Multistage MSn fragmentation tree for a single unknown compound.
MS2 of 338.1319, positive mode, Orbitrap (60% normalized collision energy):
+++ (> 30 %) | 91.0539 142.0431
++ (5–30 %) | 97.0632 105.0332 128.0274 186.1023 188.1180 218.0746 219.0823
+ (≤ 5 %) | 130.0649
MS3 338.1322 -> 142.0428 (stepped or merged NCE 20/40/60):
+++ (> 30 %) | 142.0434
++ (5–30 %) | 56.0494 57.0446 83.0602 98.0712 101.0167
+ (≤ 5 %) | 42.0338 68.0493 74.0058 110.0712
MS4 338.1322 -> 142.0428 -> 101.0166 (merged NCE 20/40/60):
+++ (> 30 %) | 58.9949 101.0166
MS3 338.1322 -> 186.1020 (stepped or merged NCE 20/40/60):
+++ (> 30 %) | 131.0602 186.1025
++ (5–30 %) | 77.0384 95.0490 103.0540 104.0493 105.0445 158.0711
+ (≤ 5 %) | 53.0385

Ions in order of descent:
C19H20N3OS+ -(C14H12O)-> C5H8N3S+ -(C2H3N)-> C3H5N2S+
C19H20N3OS+ -(C8H8OS)-> C11H12N3+
Q: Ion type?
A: [M+H]+
Q: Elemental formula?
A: C19H19N3OS
Q: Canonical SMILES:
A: Cn1c(CCc2ccccc2)nnc1SCC(=O)c1ccccc1
